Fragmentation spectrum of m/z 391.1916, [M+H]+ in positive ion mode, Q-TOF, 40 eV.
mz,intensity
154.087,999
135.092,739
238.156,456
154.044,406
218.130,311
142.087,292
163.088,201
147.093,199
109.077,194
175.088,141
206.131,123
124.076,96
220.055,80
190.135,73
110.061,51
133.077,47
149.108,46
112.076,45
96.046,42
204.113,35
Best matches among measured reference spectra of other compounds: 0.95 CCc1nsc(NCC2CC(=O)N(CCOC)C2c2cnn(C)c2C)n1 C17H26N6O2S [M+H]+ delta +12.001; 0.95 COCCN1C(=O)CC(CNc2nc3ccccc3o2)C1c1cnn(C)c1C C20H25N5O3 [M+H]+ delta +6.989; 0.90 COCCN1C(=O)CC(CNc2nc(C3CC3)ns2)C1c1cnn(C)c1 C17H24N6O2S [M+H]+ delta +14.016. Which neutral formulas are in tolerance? C18H26N6O2S (+1.4 ppm), C16H29F3O7 (-5.7 ppm), C23H25F3O2 (+9.4 ppm); 100 CHNOPSFCl formulas within 10 ppm. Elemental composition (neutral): C18H26N6O2S. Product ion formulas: 238.156 C12H20N3O2+; 154.087 C8H12NO2+; 135.092 C8H11N2+. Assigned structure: COCCN1C(=O)CC(CNc2nc(C3CC3)ns2)C1c1cnn(C)c1C.
